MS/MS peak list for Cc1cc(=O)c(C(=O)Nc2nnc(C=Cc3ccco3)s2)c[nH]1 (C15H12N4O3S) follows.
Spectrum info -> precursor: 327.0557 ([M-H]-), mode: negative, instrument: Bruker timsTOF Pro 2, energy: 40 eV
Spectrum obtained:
108.0458 (25), 109.0119 (16), 133.0411 (6), 137.0068 (2), 168.0109 (3), 176.0473 (100), 192.0241 (42)
Ion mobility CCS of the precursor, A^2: 177.5
